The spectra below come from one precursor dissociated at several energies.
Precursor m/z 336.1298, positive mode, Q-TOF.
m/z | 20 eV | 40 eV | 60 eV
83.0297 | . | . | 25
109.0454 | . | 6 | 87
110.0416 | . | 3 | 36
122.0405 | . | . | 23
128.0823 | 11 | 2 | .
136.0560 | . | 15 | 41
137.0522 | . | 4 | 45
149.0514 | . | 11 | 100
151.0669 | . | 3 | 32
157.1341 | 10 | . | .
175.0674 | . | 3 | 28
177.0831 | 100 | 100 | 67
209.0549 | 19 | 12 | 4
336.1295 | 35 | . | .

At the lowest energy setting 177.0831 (C10H10FN2+) is the base peak; at the highest, 149.0514 (C8H6FN2+) is.
Which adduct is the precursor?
[M+H]+
Q: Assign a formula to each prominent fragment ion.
209.0549 C10H10FN2S+, 177.0831 C10H10FN2+, 175.0674 C10H8FN2+, 151.0669 C8H8FN2+, 149.0514 C8H6FN2+, 137.0522 C7H6FN2+, 128.0823 C5H10N3O+, 109.0454 C7H6F+
Formula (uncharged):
C15H18FN5OS
Structure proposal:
n1ncn(CCOC)c1SCc1nc2c(F)cccc2n1CC
